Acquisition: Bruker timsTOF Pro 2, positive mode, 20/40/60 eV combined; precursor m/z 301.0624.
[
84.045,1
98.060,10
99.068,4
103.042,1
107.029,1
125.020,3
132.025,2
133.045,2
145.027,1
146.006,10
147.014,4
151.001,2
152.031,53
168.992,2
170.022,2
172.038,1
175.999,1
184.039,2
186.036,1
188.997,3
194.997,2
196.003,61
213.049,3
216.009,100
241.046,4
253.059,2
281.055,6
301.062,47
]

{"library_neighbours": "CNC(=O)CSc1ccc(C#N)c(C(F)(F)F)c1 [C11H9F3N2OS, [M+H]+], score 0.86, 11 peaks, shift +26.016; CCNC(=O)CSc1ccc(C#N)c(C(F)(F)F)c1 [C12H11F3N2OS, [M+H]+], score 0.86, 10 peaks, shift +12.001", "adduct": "[M+H]+", "candidate_formulas": "C13H11F3N2OS (+2.3 ppm), C12H22Cl2S2 (+3.8 ppm), C11H13F4O3P (+4.3 ppm); 68 CHNOPSFCl formulas within 10 ppm", "formula": "C13H11F3N2OS", "fragments": "281.055 C13H11F2N2OS+, 216.009 C9H5F3NS+, 147.014 C8H5NS+, 146.006 C8H4NS+, 98.060 C5H8NO+", "neutral_losses": "FH (hydrogen fluoride) to 281.055", "smiles": "C=CCNC(=O)CSc1ccc(C#N)c(C(F)(F)F)c1"}
